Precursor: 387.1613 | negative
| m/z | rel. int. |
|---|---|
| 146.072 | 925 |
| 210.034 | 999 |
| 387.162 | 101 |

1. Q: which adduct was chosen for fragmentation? [M-H]-
2. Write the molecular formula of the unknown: C18H24N6O2S
3. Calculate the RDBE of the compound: 10
4. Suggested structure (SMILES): Cc1nn(C)c2ncc(S(=O)(=O)Nc3cc(CC4CCCCC4)n[nH]3)cc12
5. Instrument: Bruker timsTOF Pro 2
6. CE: 40 eV
7. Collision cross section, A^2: 196.8
